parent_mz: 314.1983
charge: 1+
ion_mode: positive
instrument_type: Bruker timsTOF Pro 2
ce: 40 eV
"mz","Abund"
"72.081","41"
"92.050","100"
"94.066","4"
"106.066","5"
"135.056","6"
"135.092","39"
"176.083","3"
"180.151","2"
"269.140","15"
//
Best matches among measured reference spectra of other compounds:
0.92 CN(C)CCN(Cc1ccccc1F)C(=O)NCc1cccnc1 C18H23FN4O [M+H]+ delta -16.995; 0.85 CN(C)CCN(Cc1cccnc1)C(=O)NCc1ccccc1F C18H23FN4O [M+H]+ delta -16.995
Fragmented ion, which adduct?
[M+H]+
Chemical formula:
C17H23N5O
Annotate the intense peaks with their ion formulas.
269.140 C15H17N4O+; 135.092 C8H11N2+; 135.056 C7H7N2O+; 92.050 C6H6N+; 72.081 C4H10N+
Q: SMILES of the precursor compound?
CN(C)CCN(Cc1cccnc1)C(=O)NCc1cccnc1
